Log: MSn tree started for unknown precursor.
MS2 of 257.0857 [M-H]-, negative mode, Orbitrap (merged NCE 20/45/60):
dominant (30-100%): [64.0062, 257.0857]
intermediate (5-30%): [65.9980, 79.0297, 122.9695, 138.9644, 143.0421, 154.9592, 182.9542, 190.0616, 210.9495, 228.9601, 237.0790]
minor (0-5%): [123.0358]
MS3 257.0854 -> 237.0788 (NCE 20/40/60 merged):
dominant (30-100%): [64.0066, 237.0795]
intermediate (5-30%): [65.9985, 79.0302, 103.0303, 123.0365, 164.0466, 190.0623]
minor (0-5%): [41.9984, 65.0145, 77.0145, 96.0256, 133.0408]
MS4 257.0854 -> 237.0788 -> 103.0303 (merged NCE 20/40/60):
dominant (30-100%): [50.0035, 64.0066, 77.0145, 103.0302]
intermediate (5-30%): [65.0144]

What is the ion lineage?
C10H11F2N4O2- -(FH)-> C10H10FN4O2- -(C4H7FN2O2)-> C6H3N2-
Give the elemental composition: C10H12F2N4O2
Connectivity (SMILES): Cn1c(NCC(C)(F)F)c(C#N)c(=O)n(C)c1=O
